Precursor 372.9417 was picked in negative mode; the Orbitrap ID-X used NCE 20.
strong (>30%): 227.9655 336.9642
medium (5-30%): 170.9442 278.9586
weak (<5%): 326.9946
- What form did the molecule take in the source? [M+Cl]-
- Deduce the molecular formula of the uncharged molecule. C13H11BrN2O2S
- Major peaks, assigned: 336.9642 C13H10BrN2O2S-; 227.9655 C8H7BrNO2-
- Structure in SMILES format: O=C(COc1cccc(Br)c1)NN=Cc1cccs1
